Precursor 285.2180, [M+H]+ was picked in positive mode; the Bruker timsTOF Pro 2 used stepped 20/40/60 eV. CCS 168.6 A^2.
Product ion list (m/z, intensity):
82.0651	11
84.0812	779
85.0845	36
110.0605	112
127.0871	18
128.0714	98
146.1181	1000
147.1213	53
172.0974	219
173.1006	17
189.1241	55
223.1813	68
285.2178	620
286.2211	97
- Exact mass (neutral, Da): 284.2100
- Report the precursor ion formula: C15H29N2O3+
- Annotated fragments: 172.0974 C8H14NO3+; 146.1181 C7H16NO2+; 128.0714 C6H10NO2+; 110.0605 C6H8NO+; 84.0812 C5H10N+
- Which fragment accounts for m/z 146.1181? C7H16NO2+
- The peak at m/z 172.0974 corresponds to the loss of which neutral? C7H15N
- Key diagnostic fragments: 84.0812 = tetrahydropyridinium (piperidine type)
- Elemental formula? C15H28N2O3
- Double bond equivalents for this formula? 3
- What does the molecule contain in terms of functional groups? alcohol; urea; piperidine
- Proposed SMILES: O=C(NC1CCCCCC1)N1CCC(OCCO)CC1
